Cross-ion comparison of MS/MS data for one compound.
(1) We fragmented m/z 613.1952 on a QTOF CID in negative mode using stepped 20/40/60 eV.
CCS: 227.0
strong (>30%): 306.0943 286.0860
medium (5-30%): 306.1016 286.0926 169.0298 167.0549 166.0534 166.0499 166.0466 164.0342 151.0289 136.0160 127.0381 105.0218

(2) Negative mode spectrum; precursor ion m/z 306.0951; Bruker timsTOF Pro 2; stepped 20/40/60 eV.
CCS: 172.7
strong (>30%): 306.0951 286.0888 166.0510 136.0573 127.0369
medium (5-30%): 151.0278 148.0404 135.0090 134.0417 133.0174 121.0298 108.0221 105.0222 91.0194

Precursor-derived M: 307.1012 from 613.1952 as [2M-H]-; 307.1024 from 306.0951 as [M-H]-.
- Formula: C16H15F2NO3
- Which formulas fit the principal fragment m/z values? from the [M-H]- precursor, 286.0888 C16H13FNO3-; 166.0510 C8H8NO3-; 151.0278 C7H5NO3-; 136.0573 C8H7FN-; 127.0369 C7H5F2-
- Structure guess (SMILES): COc1ccc(C(=O)NCCc2c(F)cccc2F)c(O)c1
- Identify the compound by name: N-[2-(2,6-difluorophenyl)ethyl]-2-hydroxy-4-methoxybenzamide
